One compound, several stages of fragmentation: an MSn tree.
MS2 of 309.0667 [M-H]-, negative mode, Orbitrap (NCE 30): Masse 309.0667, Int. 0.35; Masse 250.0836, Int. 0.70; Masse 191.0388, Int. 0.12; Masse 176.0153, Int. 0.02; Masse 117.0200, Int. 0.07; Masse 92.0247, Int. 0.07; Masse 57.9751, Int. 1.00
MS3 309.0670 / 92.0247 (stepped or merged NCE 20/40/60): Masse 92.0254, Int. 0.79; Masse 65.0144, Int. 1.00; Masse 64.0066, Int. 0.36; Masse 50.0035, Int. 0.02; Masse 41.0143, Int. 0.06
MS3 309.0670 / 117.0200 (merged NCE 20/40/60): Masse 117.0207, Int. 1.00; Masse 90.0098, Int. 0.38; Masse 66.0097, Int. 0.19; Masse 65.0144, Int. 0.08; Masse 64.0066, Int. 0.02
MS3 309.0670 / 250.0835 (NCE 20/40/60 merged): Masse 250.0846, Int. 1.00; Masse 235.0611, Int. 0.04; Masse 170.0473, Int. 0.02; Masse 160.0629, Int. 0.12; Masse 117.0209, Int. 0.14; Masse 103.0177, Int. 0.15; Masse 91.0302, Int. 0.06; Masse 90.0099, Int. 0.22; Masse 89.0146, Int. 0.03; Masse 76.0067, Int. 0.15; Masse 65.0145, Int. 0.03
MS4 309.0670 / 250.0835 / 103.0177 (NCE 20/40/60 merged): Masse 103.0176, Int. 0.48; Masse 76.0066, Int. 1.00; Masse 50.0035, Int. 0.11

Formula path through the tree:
C13H9N8S-, minus C9H7N5S gives C4H2N3-
C13H9N8S-, minus C8H8N4S gives C5HN4-
C13H9N8S-, minus CHNS gives C12H8N7-, minus C7H7N4 gives C5HN3-
What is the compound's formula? C13H10N8S
Q: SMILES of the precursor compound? Cn1c(Sc2ncc(C#N)c(N)n2)nnc1-c1ccncc1
What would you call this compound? 4-amino-2-{[4-methyl-5-(4-pyridinyl)-4H-1,2,4-triazol-3-yl]sulfanyl}-5-pyrimidinecarbonitrile
